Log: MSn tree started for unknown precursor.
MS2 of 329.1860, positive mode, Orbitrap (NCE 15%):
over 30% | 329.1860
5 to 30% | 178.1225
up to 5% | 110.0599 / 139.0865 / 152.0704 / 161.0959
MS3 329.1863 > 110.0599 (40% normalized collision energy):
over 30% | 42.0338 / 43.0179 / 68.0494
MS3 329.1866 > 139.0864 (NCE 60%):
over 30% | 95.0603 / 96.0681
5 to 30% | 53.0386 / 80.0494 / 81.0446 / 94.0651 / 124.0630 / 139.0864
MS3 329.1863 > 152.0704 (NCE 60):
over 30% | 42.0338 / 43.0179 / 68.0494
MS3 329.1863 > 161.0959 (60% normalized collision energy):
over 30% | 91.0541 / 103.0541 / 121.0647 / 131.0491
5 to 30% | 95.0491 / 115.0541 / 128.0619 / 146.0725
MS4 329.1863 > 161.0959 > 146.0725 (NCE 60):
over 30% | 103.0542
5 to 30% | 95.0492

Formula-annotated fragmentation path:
C19H25N2O3+ -(C13H17NO2)-> C6H8NO+
C19H25N2O3+ -(C12H14O2)-> C7H11N2O+
C19H25N2O3+ -(C11H15NO)-> C8H10NO2+
C19H25N2O3+ -(C8H12N2O2)-> C11H13O+ -(CH3)-> C10H10O+
1. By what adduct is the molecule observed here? [M+H]+
2. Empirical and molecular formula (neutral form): C19H24N2O3
3. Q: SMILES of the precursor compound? COc1ccc(C2CCN(C(=O)CCc3c(C)noc3C)C2)cc1
4. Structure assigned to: 3-(3,5-dimethyl-1,2-oxazol-4-yl)-1-[3-(4-methoxyphenyl)pyrrolidin-1-yl]propan-1-one
